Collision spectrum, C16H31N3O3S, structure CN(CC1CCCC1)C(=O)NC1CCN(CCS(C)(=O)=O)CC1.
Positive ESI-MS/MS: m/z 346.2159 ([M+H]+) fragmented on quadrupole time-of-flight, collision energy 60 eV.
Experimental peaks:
+++ over 30%: 139.0871 [C7H11N2O+]
++ 5 to 30%: 83.0857 [C6H11+],96.0812 [C6H10N+],136.0430 [C4H10NO2S+],153.1028 [C8H13N2O+],110.0968 [C7H12N+],83.0732 [C5H9N+],82.0651 [C5H8N+],111.1046 [C7H13N+]
+ up to 5%: 80.0499 [C5H6N+],96.0441 [C5H6NO+],78.9851 [CH3O2S+],190.0913 [C8H16NO2S+],107.0166 [C3H7O2S+],108.0819 [C7H10N+],81.0700 [C6H9+]
